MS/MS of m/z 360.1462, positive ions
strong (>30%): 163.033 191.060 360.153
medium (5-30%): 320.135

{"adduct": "[M+H]+", "neutral_mass": "359.1401", "candidate_formulas": "C17H26FNO2S2 (+0.1 ppm), C19H22ClN3O2 (-3.1 ppm), C17H18F5N3 (-8.8 ppm), C14H30ClNO3S2 (+9.4 ppm); 68 CHNOPSFCl formulas within 10 ppm", "formula": "C19H22ClN3O2", "smiles": "Cc1ccc(C(=O)N(C)C(c2ccc(Cl)cc2)C2CCOCC2)nn1", "instrument": "Bruker timsTOF Pro 2", "collision_energy": "20 eV", "ccs": "255.3"}
